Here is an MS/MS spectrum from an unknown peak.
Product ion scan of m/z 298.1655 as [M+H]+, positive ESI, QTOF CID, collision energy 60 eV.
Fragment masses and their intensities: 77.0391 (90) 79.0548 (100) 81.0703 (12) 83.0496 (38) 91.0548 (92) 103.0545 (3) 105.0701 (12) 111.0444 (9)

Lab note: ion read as [M+H]+, so M = 298.1655 - 1.0073 = 297.1582 Da.
formula_candidates=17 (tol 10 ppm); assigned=C15H23NO5; error=+2.0 ppm; rdbe=5
Major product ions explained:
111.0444 C6H7O2+, loss of C9H17NO3
105.0701 C8H9+, loss of C7H15NO5
91.0548 C7H7+, loss of C8H17NO5
83.0496 C5H7O+, loss of C10H17NO4
81.0703 C6H9+, loss of C9H15NO5
79.0548 C6H7+, loss of C9H17NO5
77.0391 C6H5+, loss of C9H19NO5
Record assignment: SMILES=O=C(NC1CCOC(C2CC2)C1)C1=CC(O)C(O)C(O)C1; formula=C15H23NO5
